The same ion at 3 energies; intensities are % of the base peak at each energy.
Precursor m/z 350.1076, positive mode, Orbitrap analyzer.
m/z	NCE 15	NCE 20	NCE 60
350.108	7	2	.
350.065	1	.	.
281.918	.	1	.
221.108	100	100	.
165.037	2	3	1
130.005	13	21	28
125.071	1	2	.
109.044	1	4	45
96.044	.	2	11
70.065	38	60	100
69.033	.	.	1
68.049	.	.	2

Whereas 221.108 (C12H14FN2O+) is the most intense fragment under gentle conditions, 70.065 (C4H8N+) prevails under harsh ones.
Question: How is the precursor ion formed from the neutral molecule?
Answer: [M+H]+
Question: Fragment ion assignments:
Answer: 221.108 C12H14FN2O+, 109.044 C7H6F+, 96.044 C5H6NO+, 70.065 C4H8N+
Question: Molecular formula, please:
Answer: C17H17ClFN3O2
Question: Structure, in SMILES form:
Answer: c1(Cl)cnccc1OC1CCN(C(=O)NCc2ccc(F)cc2)C1
